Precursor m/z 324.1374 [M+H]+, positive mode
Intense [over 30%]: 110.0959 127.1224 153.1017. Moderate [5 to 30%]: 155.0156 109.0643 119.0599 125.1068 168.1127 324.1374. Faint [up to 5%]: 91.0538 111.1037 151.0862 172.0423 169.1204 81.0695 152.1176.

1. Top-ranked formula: C15H21N3O3S
2. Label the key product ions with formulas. 168.1127 C8H14N3O+, 155.0156 C7H7O2S+, 153.1017 C8H13N2O+, 127.1224 C7H15N2+, 125.1068 C7H13N2+, 119.0599 C7H7N2+, 110.0959 C7H12N+, 91.0538 C7H7+
3. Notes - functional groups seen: sulfonamide, urea, benzene ring, pyrrolidine
4. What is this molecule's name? gliclazide
5. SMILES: Cc1ccc(S(=O)(=O)NC(=O)NN2CC3CCCC3C2)cc1
6. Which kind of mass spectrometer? Orbitrap ID-X
7. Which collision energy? NCE 30
